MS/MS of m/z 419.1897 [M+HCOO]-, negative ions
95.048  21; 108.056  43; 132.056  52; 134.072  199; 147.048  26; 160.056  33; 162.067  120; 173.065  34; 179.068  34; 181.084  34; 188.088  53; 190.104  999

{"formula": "C20H24F2N4O", "groups": "amide, benzene ring, aryl fluoride", "smiles": "Cc1nnc2n1CC(C(=O)NCC1(c3cccc(F)c3F)CCCC1)CC2", "instrument": "Bruker timsTOF Pro 2", "collision_energy": "60 eV", "ccs": "192.9"}
